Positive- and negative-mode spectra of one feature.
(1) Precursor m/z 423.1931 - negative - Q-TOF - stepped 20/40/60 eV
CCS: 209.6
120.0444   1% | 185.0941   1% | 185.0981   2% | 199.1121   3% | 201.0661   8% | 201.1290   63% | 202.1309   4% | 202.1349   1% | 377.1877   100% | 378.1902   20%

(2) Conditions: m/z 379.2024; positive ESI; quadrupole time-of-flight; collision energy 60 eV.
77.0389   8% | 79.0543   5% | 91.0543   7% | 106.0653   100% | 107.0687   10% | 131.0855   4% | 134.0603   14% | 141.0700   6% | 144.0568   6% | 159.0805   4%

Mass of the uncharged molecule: 378.1949 from 423.1931 as [M+HCOO]-; 378.1951 from 379.2024 as [M+H]+.
Question: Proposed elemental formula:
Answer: C23H26N2O3
Question: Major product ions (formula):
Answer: from the [M+H]+ precursor, 144.0568 C10H8O+; 134.0603 C8H8NO+; 106.0653 C7H8N+; 91.0543 C7H7+; 77.0389 C6H5+
Question: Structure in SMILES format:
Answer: CC(C)c1ccc2c(c1)C1(CCO2)CC1C(=O)NCc1ccc(C(N)=O)cc1
